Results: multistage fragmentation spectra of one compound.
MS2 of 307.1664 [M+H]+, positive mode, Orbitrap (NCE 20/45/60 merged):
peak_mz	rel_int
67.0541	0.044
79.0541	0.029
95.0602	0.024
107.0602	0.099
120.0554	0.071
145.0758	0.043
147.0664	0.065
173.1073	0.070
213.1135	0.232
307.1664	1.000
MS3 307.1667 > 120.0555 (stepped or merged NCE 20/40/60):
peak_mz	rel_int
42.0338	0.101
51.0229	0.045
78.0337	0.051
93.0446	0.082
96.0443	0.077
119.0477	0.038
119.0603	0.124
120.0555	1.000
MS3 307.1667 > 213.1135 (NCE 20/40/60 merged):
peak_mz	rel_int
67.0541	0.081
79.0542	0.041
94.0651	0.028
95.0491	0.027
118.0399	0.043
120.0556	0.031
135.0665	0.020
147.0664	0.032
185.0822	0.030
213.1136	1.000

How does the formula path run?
C17H19N6+ -(C11H13N3)-> C6H6N3+
C17H19N6+ -(C5H6N2)-> C12H13N4+
- Proposed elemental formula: C17H18N6
- Structure, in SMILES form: c1ccc(N2CC3CCN(c4ccc5nccn5n4)C3C2)nc1
- Compound: 2-(1-{imidazo[1,2-b]pyridazin-6-yl}-octahydropyrrolo[3,4-b]pyrrol-5-yl)pyridine
